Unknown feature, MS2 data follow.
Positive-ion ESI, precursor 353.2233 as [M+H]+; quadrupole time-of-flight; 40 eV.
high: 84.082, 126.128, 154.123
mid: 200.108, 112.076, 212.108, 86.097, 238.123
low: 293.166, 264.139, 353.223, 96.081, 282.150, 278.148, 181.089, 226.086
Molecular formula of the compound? C22H28N2O2. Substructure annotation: amide; methoxy; tertiary amine; benzene ring; piperidine. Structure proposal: COc1ccc(-c2ccccc2NC(=O)C2CCCN(C(C)C)C2)cc1.
